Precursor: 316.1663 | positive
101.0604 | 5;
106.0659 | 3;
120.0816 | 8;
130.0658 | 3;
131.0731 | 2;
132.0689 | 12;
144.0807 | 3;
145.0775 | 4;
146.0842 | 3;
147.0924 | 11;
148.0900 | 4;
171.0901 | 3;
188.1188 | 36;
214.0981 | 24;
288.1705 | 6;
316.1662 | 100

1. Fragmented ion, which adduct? [M+H]+
2. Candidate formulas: C12H24F3N3OS (-0.6 ppm), C9H23ClFN7O2 (+1.4 ppm), C17H21N3O3 (+2.3 ppm); 34 CHNOPSFCl formulas within 10 ppm
3. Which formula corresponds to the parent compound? C17H21N3O3
4. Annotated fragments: 288.1705 C16H22N3O2+; 214.0981 C12H12N3O+; 188.1188 C11H14N3+
5. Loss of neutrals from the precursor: CO (carbon monoxide) to 288.1705
6. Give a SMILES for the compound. Cc1cc(NC(=O)C2OCCOC2C)n(-c2ccccc2C)n1
7. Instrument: Bruker timsTOF Pro 2
8. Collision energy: stepped 20/40/60 eV
9. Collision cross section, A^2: 173.4
